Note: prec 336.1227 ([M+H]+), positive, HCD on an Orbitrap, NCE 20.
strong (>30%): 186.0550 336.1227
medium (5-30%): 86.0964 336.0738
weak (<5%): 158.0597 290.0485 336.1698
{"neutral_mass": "335.1158", "candidate_formulas": "C20H17NO4 (-1.0 ppm), C14H26NO2PS2 (+3.5 ppm), C17H18FNO5 (-4.4 ppm); 34 CHNOPSFCl formulas within 5 ppm", "formula": "C20H17NO4", "precursor_ion": "C20H18NO4+", "fragments": "186.0550 C11H8NO2+, 158.0597 C10H8NO+", "groups": "ester; ketone; benzene ring; pyridine", "smiles": "Cc1ccc(C(=O)COC(=O)c2cc(=O)[nH]c3ccc(C)cc23)cc1"}
